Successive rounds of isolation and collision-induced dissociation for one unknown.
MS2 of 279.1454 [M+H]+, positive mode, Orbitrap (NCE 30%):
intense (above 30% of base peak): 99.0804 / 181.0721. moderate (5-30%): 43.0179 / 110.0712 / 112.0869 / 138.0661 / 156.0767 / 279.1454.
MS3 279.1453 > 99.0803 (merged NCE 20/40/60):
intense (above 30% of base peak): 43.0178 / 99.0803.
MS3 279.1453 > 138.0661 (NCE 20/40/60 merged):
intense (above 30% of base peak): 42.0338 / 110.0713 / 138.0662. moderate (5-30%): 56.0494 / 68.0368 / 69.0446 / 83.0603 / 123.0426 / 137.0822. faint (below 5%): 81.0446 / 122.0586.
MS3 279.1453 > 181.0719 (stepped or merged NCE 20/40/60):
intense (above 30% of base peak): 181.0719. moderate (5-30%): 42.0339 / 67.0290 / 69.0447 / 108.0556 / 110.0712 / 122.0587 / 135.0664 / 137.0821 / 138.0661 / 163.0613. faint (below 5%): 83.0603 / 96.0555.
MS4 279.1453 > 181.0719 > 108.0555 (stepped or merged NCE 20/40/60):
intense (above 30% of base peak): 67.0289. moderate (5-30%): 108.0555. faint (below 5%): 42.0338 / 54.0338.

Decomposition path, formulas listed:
C13H19N4O3+ -(C7H8N4O2)-> C6H11O+
C13H19N4O3+ -(C6H10O)-> C7H9N4O2+
Q: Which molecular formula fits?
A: C13H18N4O3
Q: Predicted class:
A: Organoheterocyclic compounds > Imidazopyrimidines > Purines and purine derivatives
Q: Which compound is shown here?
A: pentoxifylline
Q: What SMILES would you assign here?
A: CC(=O)CCCCn1c(=O)c2c(ncn2C)n(C)c1=O
